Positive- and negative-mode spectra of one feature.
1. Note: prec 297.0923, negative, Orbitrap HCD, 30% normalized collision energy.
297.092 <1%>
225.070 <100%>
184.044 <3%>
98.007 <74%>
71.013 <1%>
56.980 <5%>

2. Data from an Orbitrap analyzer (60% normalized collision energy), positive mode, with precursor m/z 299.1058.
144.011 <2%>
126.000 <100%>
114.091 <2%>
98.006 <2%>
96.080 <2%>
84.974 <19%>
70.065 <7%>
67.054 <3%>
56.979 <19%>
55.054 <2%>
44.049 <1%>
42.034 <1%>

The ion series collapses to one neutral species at 298.0996 from 297.0923 as [M-H]-; 298.0985 from 299.1058 as [M+H]+.
formula	C13H18N2O4S
fragments	from the [M+H]+ precursor, 126.000 C5H4NOS+, 70.065 C4H8N+
smiles	Cc1nscc1C(=O)N(CCC(=O)O)CC1CCCO1
